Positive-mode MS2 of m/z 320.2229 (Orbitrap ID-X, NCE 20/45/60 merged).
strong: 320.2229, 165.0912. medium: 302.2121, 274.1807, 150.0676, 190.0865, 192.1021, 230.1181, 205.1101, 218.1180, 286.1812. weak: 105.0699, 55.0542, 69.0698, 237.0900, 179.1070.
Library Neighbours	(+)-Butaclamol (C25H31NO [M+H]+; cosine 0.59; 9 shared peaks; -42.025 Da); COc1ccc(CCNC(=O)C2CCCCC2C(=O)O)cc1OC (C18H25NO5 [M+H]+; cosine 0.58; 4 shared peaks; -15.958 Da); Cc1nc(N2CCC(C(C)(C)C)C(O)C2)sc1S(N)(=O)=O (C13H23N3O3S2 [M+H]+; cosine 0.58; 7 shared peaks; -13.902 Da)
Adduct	[M+H]+
Formula	C19H29NO3
Precursor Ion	C19H30NO3+
Fragments	302.2121 C19H28NO2+, 274.1807 C17H24NO2+, 190.0865 C11H12NO2+, 165.0912 C10H13O2+, 150.0676 C9H10O2+
Class	Organoheterocyclic compounds > Tetrahydroisoquinolines
Smiles	COc1cc2c(cc1OC)C1CC(O)C(CC(C)C)CN1CC2
